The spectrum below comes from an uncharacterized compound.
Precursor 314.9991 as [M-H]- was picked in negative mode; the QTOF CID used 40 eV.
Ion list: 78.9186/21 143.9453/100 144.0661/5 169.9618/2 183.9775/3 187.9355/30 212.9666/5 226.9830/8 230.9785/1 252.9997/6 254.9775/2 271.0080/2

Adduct [M-H]- -> M = 314.9991 + 1.0073 = 316.0064 Da
Elemental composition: C11H13BrN2O4, +1.6 ppm, RDBE 6.
Annotated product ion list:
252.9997 C10H10BrN2O-, loss of CH2O3
226.9830 C8H8BrN2O-, loss of C3H4O3
212.9666 C7H6BrN2O-, loss of C4H6O3
144.0661 C6H10NO3-, loss of C5H2BrNO
143.9453 C4H3BrN-, loss of C7H9NO4
78.9186 Br-, loss of C11H12N2O4; bromide
Bond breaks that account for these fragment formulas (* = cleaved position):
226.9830 *CCN(C*)C(=O)c1cc(Br)c[nH]1
144.0661 *N1CCOC(CC(=O)O)C1
143.9453 *c1cc(Br)c[nH]1
Assigned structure O=C(O)CC1CN(C(=O)c2cc(Br)c[nH]2)CCO1; molecular formula C11H13BrN2O4.
